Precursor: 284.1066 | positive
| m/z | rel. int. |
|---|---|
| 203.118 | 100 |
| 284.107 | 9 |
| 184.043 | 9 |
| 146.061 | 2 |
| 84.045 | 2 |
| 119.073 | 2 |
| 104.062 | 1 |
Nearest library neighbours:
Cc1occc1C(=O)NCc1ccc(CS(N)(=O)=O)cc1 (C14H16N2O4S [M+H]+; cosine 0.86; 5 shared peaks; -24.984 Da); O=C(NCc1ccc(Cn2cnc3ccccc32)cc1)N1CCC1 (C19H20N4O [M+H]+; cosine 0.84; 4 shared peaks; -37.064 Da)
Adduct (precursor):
[M+H]+
Composition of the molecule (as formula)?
C12H17N3O3S
Moieties:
sulfonamide, urea, benzene ring
Which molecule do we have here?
N-{[4-(sulfamoylmethyl)phenyl]methyl}azetidine-1-carboxamide
SMILES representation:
O=S(N)(=O)Cc1ccc(CNC(=O)N2CCC2)cc1
Which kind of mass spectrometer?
Bruker timsTOF Pro 2
Energy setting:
20 eV
Collision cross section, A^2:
165.2
